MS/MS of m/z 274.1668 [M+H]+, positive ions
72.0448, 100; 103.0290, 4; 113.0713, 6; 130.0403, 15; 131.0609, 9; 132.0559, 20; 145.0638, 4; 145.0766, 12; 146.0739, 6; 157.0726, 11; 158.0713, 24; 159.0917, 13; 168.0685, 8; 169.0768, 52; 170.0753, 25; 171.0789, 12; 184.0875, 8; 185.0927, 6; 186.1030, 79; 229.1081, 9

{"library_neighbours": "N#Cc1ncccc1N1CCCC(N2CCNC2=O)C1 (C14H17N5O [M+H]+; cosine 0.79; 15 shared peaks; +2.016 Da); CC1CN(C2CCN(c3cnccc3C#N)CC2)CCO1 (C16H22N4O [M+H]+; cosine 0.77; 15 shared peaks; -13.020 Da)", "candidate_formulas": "C6H21ClFN9 (+1.0 ppm), C14H19N5O (+2.1 ppm), C14H27NS2 (+3.8 ppm), C13H23NO5 (+7.0 ppm); 9 CHNOPSFCl formulas within 10 ppm", "formula": "C14H19N5O", "fragments": "186.1030 C11H12N3+; 169.0768 C11H9N2+; 158.0713 C9H8N3+; 132.0559 C7H6N3+; 72.0448 C3H6NO+", "groups": "nitrile; urea; pyridine; piperidine", "smiles": "c1(N2CCCC(NC(=O)N(C)C)C2)cccnc1C#N", "instrument": "Bruker timsTOF Pro 2", "collision_energy": "40 eV", "ccs": "161.5"}
